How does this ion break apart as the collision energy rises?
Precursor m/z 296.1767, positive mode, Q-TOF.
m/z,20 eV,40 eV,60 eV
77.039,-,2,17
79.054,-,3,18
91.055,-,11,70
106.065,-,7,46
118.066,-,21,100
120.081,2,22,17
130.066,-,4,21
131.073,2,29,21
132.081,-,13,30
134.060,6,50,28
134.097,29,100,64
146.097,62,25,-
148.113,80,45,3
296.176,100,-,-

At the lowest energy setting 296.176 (C18H22N3O+) is the base peak; at the highest, 118.066 (C8H8N+) is.
1. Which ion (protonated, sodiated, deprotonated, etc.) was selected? [M+H]+
2. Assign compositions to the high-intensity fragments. 148.113 C10H14N+, 146.097 C10H12N+, 134.097 C9H12N+, 134.060 C8H8NO+, 132.081 C9H10N+, 131.073 C9H9N+, 130.066 C9H8N+, 120.081 C8H10N+
3. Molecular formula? C18H21N3O
4. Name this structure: 3-[(1-methyl-2,3,4,5-tetrahydro-1H-1,4-benzodiazepin-4-yl)methyl]benzamide
5. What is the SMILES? CN1CCN(Cc2cccc(C(N)=O)c2)Cc2ccccc21
